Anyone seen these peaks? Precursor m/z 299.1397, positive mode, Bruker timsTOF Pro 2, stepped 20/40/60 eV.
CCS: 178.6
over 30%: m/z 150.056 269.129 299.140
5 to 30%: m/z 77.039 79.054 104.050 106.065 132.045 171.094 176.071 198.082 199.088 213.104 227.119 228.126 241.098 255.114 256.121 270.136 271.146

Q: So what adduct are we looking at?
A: [M+H-H2O]+
Q: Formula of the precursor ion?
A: C17H19N2O3+
Q: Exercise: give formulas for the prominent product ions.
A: 271.146 C16H19N2O2+, 269.129 C16H17N2O2+, 256.121 C15H16N2O2+, 255.114 C15H15N2O2+, 241.098 C14H13N2O2+, 227.119 C14H15N2O+, 150.056 C8H8NO2+, 77.039 C6H5+
Q: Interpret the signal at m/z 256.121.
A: C15H16N2O2+
Q: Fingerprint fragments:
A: 77.039 = phenyl
Q: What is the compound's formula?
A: C17H20N2O4
Q: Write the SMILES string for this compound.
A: CCOc1ccc(NC(=O)c2noc3c2CCCC3)cc1CO
